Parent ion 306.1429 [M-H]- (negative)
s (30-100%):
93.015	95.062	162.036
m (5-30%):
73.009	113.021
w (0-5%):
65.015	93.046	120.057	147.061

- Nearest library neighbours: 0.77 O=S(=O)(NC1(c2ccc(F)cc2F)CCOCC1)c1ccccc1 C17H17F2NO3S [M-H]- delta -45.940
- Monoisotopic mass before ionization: 307.1496
- Best-fit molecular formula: C16H19F2N3O
- Major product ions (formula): 162.036 C9H5FNO-, 113.021 C6H3F2-, 95.062 C5H7N2-, 93.015 C6H2F-
- Neutral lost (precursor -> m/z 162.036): C7H13FN2
- SMILES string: CCCC(NC(=O)Cc1cc(C)[nH]n1)c1ccc(F)cc1F
- Instrument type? Bruker timsTOF Pro 2
- CE: 60 eV
- Collision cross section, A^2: 173.6
